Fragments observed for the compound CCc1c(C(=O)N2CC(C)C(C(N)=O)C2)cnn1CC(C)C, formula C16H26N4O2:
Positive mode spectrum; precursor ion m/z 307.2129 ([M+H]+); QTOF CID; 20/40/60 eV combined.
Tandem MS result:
strong (>30%): 123.0558 [C6H7N2O+] 179.1185 [C10H15N2O+] 307.2137 [C16H27N4O2+]
medium (5-30%): 95.0607 [C5H7N2+] 129.1029 [C6H13N2O+]
Ion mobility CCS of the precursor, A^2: 175.9
